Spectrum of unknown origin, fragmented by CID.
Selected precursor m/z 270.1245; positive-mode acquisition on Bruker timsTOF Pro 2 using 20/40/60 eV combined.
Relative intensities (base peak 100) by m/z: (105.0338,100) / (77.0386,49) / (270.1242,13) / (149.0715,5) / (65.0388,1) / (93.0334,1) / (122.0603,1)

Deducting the [M+H]+ adduct from the precursor gives 270.1245 - 1.0073 = 269.1172 Da.
18 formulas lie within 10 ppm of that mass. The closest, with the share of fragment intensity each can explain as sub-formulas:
C8H15N9S +0.4 ppm, 100%
C12H16FN3O3 -1.3 ppm, 100%
C15H15N3O2 +3.0 ppm, 100%
C13H20NO3P -3.2 ppm, 100%
C10H16ClN7 +6.1 ppm, 100%
While C15H15N3O2 and C8H15N9S explain an equal share of the peaks, the assignment goes to C15H15N3O2 (+3.0 ppm, RDBE 10).
Top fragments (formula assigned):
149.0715 C8H9N2O+, loss of C7H7NO
105.0338 C7H5O+, loss of C8H11N3O; benzoyl
77.0386 C6H5+, loss of C9H11N3O2; phenyl
Possible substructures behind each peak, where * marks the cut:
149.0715 *CC1CC(*)(c2nc(C)no2)C1
105.0338 *C(=O)c1ccccc1
77.0386 *c1ccccc1
Compound: Cc1noc(C23CC(CN2C(=O)c2ccccc2)C3)n1; Formula: C15H15N3O2
